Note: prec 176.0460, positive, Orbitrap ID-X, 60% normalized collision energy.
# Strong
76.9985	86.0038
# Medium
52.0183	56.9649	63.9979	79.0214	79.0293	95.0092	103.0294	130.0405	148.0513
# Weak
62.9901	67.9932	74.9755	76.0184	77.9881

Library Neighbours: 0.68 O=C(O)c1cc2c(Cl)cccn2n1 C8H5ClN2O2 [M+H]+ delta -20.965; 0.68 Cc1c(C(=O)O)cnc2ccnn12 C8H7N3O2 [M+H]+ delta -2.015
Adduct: [M+H]+
Candidate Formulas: C8H5N3O2 (+3.1 ppm), C5H6FN3O3 (-3.4 ppm)
Formula: C8H5N3O2
